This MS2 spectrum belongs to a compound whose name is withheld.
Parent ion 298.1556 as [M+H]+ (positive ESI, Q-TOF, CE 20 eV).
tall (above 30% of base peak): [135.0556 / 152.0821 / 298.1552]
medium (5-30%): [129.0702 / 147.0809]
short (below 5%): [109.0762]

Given [M+H]+, one obtains M = 298.1556 - 1.0073 = 297.1483 Da.
Accurate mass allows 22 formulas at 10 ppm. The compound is C17H19N3O2 (+2.0 ppm, 10 rings plus double bonds).
Assigned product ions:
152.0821 C7H10N3O+, loss of C10H10O
147.0809 C10H11O+, loss of C7H9N3O
135.0556 C7H7N2O+, loss of C10H13NO
129.0702 C10H9+, loss of C7H11N3O2
109.0762 C6H9N2+, loss of C11H11NO2
Give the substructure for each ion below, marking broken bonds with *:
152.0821 *NC(=O)c1cnn2c1CCC2
147.0809 *C1c2ccccc2CCC1O
135.0556 *C(=O)c1cnn2c1CCC2
129.0702 *C1CCc2ccccc2C1*
Annotation: C1(O)CCc2ccccc2C1NC(=O)c1cnn2c1CCC2, C17H19N3O2
